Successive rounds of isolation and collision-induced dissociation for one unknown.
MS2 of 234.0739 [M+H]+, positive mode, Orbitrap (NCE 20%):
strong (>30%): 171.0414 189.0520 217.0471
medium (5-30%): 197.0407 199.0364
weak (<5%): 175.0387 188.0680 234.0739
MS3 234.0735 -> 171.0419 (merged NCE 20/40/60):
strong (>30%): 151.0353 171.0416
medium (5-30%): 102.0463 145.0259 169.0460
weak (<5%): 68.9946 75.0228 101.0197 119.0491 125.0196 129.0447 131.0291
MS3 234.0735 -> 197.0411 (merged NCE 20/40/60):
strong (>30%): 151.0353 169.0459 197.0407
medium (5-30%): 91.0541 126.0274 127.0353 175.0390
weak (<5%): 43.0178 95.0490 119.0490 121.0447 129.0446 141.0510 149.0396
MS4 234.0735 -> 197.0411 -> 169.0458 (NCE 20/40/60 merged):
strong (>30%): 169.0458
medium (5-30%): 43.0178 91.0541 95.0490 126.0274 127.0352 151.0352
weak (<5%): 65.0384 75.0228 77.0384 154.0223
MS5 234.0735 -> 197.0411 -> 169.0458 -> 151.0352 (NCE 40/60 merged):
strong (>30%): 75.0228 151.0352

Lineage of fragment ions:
C10H11F3NO2+ -(CH5NO2)-> C9H6F3+
C10H11F3NO2+ -(FH4N)-> C10H7F2O2+ -(CO)-> C9H7F2O+ -(H2O)-> C9H5F2+
1. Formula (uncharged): C10H10F3NO2
2. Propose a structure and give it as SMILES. CC(N)(C(=O)O)c1cccc(C(F)(F)F)c1
